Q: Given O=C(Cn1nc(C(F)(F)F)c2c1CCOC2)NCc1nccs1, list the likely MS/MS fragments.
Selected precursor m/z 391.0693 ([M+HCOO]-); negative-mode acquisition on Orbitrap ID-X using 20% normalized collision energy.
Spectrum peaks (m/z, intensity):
{"peaks": [[345.0632, 100, "C13H12F3N4O2S-"], [191.0431, 7], [138.9965, 4]]}
